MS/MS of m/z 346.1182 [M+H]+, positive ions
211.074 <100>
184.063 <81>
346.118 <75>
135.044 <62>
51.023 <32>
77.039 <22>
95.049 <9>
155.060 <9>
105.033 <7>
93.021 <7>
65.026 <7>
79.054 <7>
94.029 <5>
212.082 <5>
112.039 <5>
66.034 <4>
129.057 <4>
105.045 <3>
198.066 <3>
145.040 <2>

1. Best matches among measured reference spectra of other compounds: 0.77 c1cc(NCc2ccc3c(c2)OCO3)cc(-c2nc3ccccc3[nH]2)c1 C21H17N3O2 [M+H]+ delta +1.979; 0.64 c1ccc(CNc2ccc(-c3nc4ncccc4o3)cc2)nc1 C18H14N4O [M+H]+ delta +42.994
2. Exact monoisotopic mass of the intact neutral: 345.1113
3. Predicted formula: C20H15N3O3
4. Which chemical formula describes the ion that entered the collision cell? C20H16N3O3+
5. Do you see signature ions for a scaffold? 135.044 = methylenedioxybenzyl or methoxybenzoyl, 77.039 = phenyl
6. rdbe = 15
7. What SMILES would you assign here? c1cnc2nc(-c3ccc(NCc4ccc5c(c4)OCO5)cc3)oc2c1
8. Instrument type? Orbitrap ID-X, MSn scans merged into one pseudo-MS2
9. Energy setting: NCE 20/40/60 merged
